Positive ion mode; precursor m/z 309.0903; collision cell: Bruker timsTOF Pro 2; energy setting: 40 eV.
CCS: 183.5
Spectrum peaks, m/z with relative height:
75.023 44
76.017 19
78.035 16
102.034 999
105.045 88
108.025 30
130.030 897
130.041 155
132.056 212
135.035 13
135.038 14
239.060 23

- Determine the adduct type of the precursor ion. [M+H]+
- Candidate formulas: C11H20ClF3O2S (+1.8 ppm), C9H19F2O7P (-2.0 ppm), C15H9FN6O (+2.7 ppm), C10H18ClN4O3P (+8.2 ppm); 64 CHNOPSFCl formulas within 10 ppm
- Anyone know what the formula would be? C15H9FN6O
- Note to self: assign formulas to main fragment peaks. 130.030 C8H4NO+; 108.025 C6H3FN+; 102.034 C7H4N+; 75.023 C6H3+
- Functional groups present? amide; nitrile; benzene ring; aryl fluoride
- Proposed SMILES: N#Cc1ccc(C(=O)Nc2cc(-n3cnnn3)ccc2F)cc1
